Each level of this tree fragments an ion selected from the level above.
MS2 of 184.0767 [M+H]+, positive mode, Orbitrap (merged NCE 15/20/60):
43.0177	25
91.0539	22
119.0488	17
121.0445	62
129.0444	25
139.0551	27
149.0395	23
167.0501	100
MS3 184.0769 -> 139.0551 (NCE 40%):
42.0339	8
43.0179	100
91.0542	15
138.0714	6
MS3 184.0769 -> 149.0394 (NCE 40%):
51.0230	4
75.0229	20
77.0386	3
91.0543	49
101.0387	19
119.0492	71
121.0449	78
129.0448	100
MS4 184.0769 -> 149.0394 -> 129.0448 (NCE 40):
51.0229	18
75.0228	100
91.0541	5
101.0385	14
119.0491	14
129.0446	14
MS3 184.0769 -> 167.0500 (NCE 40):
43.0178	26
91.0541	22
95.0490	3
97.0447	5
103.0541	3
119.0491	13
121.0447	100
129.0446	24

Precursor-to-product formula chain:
C9H11FNO2+ -(CH3NO)-> C8H8FO+
C9H11FNO2+ -(H5NO)-> C9H6FO+
C9H11FNO2+ -(H3N)-> C9H8FO2+
Formula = C9H10FNO2
Smiles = CC(N)(C(=O)O)c1ccccc1F
